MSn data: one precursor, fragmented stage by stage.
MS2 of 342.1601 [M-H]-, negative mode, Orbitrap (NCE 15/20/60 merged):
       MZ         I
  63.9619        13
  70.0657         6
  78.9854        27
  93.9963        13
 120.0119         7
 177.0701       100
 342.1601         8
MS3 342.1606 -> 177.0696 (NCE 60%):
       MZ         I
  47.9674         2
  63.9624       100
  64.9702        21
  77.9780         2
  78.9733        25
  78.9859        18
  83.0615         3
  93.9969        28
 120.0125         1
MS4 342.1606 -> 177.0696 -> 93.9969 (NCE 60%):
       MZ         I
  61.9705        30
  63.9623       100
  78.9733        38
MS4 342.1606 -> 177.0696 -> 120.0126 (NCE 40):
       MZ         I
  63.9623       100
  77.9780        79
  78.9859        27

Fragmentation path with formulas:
C14H24N5O3S- -(C8H11N3O)-> C6H13N2O2S- -(C5H9N)-> CH4NO2S-
C14H24N5O3S- -(C8H11N3O)-> C6H13N2O2S- -(C3H7N)-> C3H6NO2S-
Q: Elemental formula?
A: C14H25N5O3S
Q: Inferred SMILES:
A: S(C)(=O)(=O)N1CCCN(C(=O)Nc2c(C)nn(CC)c2C)CC1
